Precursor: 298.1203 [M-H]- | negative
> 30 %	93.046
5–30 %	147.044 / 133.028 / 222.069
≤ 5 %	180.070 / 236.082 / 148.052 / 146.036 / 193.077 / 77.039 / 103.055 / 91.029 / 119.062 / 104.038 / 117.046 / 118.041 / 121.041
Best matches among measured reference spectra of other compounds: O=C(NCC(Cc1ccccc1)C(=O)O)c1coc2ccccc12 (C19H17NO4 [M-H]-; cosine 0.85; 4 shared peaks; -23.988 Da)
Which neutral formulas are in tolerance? C16H17N3O3 (+2.0 ppm), C14H19F2N3S (+2.7 ppm), C13H24ClF2NS (-3.4 ppm), C15H22ClNO3 (-4.2 ppm), C8H22ClN7OS (-6.5 ppm); 31 CHNOPSFCl formulas within 10 ppm
Formula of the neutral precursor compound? C16H17N3O3
Q: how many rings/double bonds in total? 10
Proposed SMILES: Cc1ncncc1C(=O)N(C)C(Cc1ccccc1)C(=O)O
Which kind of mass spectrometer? Bruker timsTOF Pro 2
Which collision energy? 60 eV
Collision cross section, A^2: 167.4
